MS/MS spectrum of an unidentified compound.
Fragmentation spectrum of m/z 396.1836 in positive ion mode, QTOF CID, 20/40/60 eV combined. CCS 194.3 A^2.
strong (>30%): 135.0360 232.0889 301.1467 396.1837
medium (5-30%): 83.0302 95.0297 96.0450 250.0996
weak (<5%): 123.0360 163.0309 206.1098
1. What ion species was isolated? [M+H]+
2. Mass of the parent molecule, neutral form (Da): 395.1758
3. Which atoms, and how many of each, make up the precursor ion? C21H23FN5O2+
4. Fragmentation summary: 301.1467 C16H18FN4O+; 232.0889 C12H11FN3O+; 95.0297 C6H4F+
5. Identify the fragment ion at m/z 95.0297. C6H4F+
6. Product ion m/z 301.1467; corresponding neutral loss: C5H5NO
7. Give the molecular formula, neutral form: C21H22FN5O2
8. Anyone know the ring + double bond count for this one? 13
9. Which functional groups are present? amide, benzene ring, pyridine, pyrrolidine, aryl fluoride
10. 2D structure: CCCc1nc(C(=O)N2CCC(Oc3cccnc3)C2)nn1-c1ccccc1F
